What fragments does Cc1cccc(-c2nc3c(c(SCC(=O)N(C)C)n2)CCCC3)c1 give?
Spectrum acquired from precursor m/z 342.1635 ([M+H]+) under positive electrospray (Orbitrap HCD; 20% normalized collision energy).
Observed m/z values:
ion 102.0371: 3 [C4H8NS+]
ion 269.1109: 5 [C16H17N2S+]
ion 297.1059: 18 [C17H17N2OS+]
ion 342.1633: 100 [C19H24N3OS+]
